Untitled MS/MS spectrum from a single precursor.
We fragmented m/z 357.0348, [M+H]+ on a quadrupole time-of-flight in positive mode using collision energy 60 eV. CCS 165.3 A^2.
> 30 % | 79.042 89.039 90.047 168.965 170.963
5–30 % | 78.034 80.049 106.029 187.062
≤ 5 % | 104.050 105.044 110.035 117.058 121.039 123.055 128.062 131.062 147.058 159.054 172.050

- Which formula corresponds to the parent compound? C16H13BrN4O
- Predicted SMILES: c1(Br)cccc(Cn2nccc2NC(=O)c2cccnc2)c1
